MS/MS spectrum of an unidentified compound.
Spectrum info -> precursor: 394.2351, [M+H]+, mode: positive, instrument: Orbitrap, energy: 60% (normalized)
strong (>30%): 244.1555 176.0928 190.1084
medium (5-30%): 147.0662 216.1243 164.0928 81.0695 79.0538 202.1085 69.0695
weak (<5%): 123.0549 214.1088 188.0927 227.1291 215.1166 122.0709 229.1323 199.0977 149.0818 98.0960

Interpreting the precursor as [M+H]+ gives M = 394.2351 - 1.0073, i.e. 393.2278 Da.
Got 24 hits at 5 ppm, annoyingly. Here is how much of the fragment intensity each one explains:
C21H27N7O +0.3 ppm, 100%
C17H32FN3O6 +0.8 ppm, 42%
C18H28FN7O2 -2.6 ppm, 100%
C19H32N5O2P -3.9 ppm, 100%
C20H32ClN5O -4.4 ppm, 98%
Candidate C21H27N7O preferred (+0.3 ppm, RDBE 12); candidates such as C18H28FN7O2 achieve the same coverage only with more heteroatom kinds.
Fragments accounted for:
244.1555 C13H18N5+, loss of C8H10N2O
216.1243 C11H14N5+, loss of C10H14N2O
190.1084 C9H12N5+, loss of C12H16N2O
176.0928 C8H10N5+, loss of C13H18N2O
164.0928 C7H10N5+, loss of C14H18N2O
147.0662 C7H7N4+, loss of C14H21N3O
81.0695 C6H9+, loss of C15H19N7O
Substructure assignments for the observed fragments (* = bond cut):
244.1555 *CC1CCN(c2nc(C)nc3c2cnn3C)CC1
164.0928 *N(*)c1nc(C)nc2c1cnn2C
147.0662 *c1nc(C)nc2c1cnn2C
The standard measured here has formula C21H27N7O and structure Cc1nc(N2CCC(COc3cc(C4CCC4)ncn3)CC2)c2cnn(C)c2n1.
